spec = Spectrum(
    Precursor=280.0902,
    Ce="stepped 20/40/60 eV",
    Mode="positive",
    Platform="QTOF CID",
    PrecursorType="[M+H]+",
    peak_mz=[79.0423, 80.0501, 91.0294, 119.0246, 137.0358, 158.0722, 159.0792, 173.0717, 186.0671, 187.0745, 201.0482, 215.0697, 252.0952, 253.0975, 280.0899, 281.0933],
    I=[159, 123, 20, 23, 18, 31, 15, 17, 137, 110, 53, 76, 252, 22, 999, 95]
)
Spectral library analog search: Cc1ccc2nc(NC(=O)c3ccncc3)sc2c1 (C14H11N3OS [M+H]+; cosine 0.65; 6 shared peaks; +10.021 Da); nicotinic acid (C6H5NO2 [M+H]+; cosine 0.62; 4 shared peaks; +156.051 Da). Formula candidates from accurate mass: C13H11F2N3O2 (+3.5 ppm), C5H16ClF2N7S (-5.5 ppm), C9H18N3O3PS (+8.1 ppm); 28 CHNOPSFCl formulas within 10 ppm. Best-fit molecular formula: C13H11F2N3O2. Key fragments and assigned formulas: 252.0952 C12H12F2N3O+; 215.0697 C11H9N3O2+; 201.0482 C8H7F2N2O2+. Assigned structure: c1ccc(OCC(F)F)nc1NC(=O)c1ccncc1.
